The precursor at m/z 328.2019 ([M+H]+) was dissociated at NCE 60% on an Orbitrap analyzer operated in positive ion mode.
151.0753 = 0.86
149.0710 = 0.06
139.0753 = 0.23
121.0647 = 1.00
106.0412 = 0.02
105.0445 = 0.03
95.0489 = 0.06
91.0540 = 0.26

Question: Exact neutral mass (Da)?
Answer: 327.1947
Question: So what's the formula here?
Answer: C19H25N3O2
Question: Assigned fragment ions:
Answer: 151.0753 C9H11O2+; 139.0753 C8H11O2+; 121.0647 C8H9O+; 95.0489 C6H7O+; 91.0540 C7H7+
Question: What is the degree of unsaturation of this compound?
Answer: 9
Question: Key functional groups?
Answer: methoxy; tertiary amine; benzene ring; pyridine; piperazine
Question: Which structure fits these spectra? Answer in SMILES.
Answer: COc1ccc(CN2CCN(Cc3ccncc3)CC2)c(OC)c1
